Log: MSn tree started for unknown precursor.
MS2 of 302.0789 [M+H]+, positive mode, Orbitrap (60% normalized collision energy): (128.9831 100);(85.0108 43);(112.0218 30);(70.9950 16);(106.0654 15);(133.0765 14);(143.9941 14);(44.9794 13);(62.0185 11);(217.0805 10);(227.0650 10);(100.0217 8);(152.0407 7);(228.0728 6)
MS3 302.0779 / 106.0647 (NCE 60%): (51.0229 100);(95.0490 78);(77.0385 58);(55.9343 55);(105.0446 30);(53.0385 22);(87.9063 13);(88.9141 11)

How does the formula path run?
C15H16N3S2+, minus C8H8N2S2 gives C7H8N+
{"formula": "C15H15N3S2", "smiles": "Cc1ccc(Nc2nc(-c3sc(C)nc3C)cs2)cc1"}
